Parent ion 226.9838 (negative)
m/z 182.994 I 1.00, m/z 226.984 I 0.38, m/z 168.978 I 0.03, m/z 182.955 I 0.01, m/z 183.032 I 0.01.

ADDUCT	[M-H]-
CANDIDATE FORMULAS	C6H4ClF3N2O2 (-1.2 ppm), C6H6F2O5S (+3.0 ppm), C8H8Cl2F2O (-4.2 ppm); 11 CHNOPSFCl formulas within 5 ppm
FORMULA	C6H4ClF3N2O2
FRAGMENTS	182.994 C5H3ClF3N2-, 168.978 C4HClF3N2-
SMILES	O=C(O)Cn1cc(Cl)c(C(F)(F)F)n1
INSTRUMENT	Orbitrap ID-X
COLLISION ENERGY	15% (normalized)
